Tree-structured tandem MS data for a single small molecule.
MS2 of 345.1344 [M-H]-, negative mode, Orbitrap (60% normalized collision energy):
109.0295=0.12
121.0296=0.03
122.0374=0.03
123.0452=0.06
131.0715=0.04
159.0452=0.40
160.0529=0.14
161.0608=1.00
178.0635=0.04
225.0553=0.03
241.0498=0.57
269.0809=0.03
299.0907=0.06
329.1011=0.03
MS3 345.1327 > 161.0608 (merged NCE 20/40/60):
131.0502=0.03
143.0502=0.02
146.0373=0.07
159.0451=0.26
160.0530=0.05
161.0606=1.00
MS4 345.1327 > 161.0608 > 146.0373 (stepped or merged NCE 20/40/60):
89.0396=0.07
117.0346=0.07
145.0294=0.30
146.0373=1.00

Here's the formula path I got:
C19H21O6- -(C9H12O4)-> C10H9O2- -(CH3)-> C9H6O2-
Q: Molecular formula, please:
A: C19H22O6
Q: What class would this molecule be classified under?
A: Tetrahydrofuran lignans
Q: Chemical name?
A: Taxiresinol
Q: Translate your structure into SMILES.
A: COc1cc(CC2COC(c3ccc(O)c(O)c3)C2CO)ccc1O
